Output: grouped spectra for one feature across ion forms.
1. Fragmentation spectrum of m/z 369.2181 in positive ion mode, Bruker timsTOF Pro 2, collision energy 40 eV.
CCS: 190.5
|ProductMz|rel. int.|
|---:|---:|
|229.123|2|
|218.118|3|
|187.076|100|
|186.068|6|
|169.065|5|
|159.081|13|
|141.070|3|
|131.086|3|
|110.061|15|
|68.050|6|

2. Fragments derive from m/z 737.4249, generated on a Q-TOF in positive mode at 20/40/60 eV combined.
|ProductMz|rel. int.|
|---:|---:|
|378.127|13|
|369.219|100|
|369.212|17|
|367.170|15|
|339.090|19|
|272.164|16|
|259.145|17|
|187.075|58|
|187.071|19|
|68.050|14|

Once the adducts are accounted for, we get 368.2108 from 369.2181 as [M+H]+, 368.2088 from 737.4249 as [2M+H]+.
formula: C22H28N2O3
fragments: from the [2M+H]+ precursor, 369.219 C22H29N2O3+, 272.164 C17H22NO2+, 187.075 C12H11O2+, 68.050 C4H6N+
smiles: Cc1noc(C)c1CN(C)C(=O)C1CC12CCOc1ccc(C(C)C)cc12
